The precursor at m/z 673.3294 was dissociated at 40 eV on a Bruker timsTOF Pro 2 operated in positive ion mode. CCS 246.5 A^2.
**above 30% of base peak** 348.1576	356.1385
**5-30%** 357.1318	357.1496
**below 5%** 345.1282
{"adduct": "[2M+Na]+", "formula": "C17H24FNO4", "fragments": "348.1576 C17H24FNNaO4+", "rdbe": "6"}
